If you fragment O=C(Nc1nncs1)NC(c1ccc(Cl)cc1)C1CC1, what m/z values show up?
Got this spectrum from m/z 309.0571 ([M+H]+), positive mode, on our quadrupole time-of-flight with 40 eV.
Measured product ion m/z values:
Major (30-100%): 102.013 125.016 129.071 130.079 165.048. Moderate (5-30%): 115.055 127.992 128.063. Minor (0-5%): 127.055 137.017 150.024.
